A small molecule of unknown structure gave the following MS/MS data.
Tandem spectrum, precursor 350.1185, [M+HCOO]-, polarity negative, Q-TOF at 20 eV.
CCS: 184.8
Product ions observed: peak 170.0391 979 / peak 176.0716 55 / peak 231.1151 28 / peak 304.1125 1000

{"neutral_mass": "305.1198", "precursor_ion": "C16H20N3O4S-", "fragments": "304.1125 C15H18N3O2S-, 176.0716 C10H10NO2-, 170.0391 C6H8N3OS-", "neutral_losses": "CH2O2 (formic acid from the adduct) to 304.1125", "formula": "C15H19N3O2S", "rdbe": "8", "groups": "alcohol, urea, benzene ring, thiazole", "smiles": "CC(NC(=O)NC(CO)Cc1ccccc1)c1nccs1"}
